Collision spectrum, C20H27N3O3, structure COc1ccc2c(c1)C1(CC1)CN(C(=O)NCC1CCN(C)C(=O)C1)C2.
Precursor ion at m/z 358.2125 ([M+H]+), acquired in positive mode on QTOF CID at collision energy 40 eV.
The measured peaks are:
141.071	9
143.086	5
145.065	7
158.073	66
160.077	10
161.086	8
169.098	43
173.097	100
188.108	16
190.123	34
